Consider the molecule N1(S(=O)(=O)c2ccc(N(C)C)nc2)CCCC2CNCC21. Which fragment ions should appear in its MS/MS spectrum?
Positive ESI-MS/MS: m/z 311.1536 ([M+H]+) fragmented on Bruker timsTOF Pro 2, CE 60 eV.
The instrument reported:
# S, >30%
79.0418 [C5H5N+]	93.0574 [C6H7N+]	94.0654 [C6H8N+]	109.0764 [C6H9N2+]	137.0713
# M, 5-30%
82.0652 [C5H8N+]	96.0807 [C6H10N+]	106.0525 [C6H6N2+]
CCS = 173.9
